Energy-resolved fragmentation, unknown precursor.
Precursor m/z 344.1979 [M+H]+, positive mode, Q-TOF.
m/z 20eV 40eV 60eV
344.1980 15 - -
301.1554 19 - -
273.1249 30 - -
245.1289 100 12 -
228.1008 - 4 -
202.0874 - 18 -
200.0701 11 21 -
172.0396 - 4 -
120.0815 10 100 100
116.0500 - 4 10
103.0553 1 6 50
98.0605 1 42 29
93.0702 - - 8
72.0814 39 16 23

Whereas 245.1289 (C14H17N2O2+) is the most intense fragment under gentle conditions, 120.0815 (C8H10N+) prevails under harsh ones.
List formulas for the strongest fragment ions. 301.1554 C17H21N2O3+, 273.1249 C15H17N2O3+, 245.1289 C14H17N2O2+, 202.0874 C12H12NO2+, 200.0701 C12H10NO2+, 120.0815 C8H10N+, 103.0553 C8H7+, 98.0605 C5H8NO+
What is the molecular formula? C19H25N3O3
Inferred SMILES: CN1CC(C(=O)NC(Cc2ccccc2)C(=O)N2CCCC2)CC1=O
